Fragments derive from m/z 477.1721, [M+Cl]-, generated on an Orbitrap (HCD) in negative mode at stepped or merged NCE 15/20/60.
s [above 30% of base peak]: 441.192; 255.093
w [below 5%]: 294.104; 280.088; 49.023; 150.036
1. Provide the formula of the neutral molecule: C23H27FN4O4
2. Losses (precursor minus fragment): ClH (hydrogen chloride) to 441.192
3. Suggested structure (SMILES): c12ccc(F)cc1C(=Cc1[nH]c(C)c(C(=O)NCC(O)CN3CCOCC3)c1C)C(=O)N2
